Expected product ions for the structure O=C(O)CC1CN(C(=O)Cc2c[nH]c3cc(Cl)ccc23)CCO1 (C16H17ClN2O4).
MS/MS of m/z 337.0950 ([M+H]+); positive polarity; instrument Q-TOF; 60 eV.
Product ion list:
ABUNDANT [above 30% of base peak]	128.0500 [C9H6N+] 164.0266 [C9H7ClN+]
LESS ABUNDANT [5-30%]	101.0387 [C8H5+] 129.0570 [C9H7N+]
LOW ABUNDANCE [below 5%]	85.0292 [C4H5O2+] 86.0606 [C4H8NO+] 102.0462
